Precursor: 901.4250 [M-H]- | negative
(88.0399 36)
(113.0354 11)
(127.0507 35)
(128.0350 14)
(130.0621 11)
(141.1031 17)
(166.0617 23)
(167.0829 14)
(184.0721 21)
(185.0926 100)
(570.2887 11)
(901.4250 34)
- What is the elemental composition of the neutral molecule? C37H62N10O16
- Which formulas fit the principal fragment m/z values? 185.0926 C8H13N2O3-; 141.1031 C7H13N2O-; 88.0399 C3H6NO2-
- Assigned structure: CC(NC(=O)C1CCCN1C(=O)C(C)NC(=O)C(NC(=O)C(CCC(N)=O)NC(=O)C(CO)NC(=O)C(NC(=O)C(CCC(=O)O)NC(=O)C(N)C(C)O)C(C)O)C(C)C)C(=O)O
- Compound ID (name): Rhodopsin Epitope Tag
- Which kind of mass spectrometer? Orbitrap ID-X
- Which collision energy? merged NCE 20/30/60
